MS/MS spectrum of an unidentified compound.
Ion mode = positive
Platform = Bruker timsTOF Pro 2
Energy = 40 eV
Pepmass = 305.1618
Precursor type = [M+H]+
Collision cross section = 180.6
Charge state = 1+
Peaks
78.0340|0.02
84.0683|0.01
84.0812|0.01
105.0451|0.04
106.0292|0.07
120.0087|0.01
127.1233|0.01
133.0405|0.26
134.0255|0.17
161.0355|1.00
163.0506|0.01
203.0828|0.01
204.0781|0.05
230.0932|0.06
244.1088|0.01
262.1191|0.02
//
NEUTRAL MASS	304.1535
FORMULA	C15H20N4O3
RDBE	8
GROUPS	amide; alcohol; tertiary amine; pyridine; piperazine
SMILES	Cc1noc2ncc(C(=O)N3CCN(CC(C)O)CC3)cc12
